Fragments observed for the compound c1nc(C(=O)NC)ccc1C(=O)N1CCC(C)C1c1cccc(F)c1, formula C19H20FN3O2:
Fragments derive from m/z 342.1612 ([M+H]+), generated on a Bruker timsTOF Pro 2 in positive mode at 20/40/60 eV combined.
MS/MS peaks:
342.162 100 C19H21FN3O2+
163.092 36 C11H12F+
178.103 34 C11H13FN+
324.151 34 C19H19FN3O+
206.098 29 C12H13FNO+
135.061 19 C9H8F+
109.045 15 C7H6F+
283.125 13 C17H16FN2O+
200.051 7
123.061 5 C8H8F+
172.056 5 C11H7FN+
Ion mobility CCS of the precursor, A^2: 180.7
